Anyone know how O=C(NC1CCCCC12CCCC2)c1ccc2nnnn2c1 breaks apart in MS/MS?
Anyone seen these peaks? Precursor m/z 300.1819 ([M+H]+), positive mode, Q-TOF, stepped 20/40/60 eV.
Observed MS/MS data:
++ (5–30 %): 77.039 [C6H5+] 78.036 [C5H4N+] 79.055 [C6H7+] 81.070 [C6H9+] 91.055 [C7H7+] 93.045 93.070 [C7H9+] 95.061 95.086 [C7H11+] 107.086 [C8H11+] 116.050 133.077 138.067 161.108 229.170 272.176. +++ (> 30 %): 107.061 121.040 135.117 [C10H15+] 300.183 [C16H22N5O+].
CCS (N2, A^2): 181.2
